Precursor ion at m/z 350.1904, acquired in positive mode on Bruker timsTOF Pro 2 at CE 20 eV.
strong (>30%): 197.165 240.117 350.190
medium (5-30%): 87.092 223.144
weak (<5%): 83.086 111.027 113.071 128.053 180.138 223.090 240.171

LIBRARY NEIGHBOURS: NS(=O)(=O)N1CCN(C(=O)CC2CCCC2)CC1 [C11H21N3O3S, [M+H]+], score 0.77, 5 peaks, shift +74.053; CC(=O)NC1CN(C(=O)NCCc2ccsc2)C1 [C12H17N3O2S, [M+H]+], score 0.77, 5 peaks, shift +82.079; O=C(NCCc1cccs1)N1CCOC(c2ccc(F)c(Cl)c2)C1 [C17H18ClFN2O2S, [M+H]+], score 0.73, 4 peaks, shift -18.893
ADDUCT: [M+H]+
FORMULA: C18H27N3O2S
FRAGMENTS: 240.117 C11H18N3OS+; 223.144 C12H19N2O2+; 197.165 C11H21N2O+
SMILES: C1CCCCC1C(=O)N1CCC(NC(=O)NCCc2cccs2)C1
